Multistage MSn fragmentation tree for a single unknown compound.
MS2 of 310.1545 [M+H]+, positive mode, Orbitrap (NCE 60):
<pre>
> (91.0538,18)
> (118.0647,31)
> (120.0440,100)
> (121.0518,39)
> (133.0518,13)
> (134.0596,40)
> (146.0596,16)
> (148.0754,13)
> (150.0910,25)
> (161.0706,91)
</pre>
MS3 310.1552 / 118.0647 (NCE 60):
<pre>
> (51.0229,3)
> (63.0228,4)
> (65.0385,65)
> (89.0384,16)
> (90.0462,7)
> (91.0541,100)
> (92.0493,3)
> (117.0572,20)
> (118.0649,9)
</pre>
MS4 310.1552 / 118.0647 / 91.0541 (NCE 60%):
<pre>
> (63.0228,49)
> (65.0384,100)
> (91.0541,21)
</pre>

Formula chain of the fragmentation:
C18H20N3O2+, minus C10H12N2O2 gives C8H8N+, minus CHN gives C7H7+
Deduce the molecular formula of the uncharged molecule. C18H19N3O2
Which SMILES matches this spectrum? COc1ccccc1N1CCN(c2nc3ccccc3o2)CC1
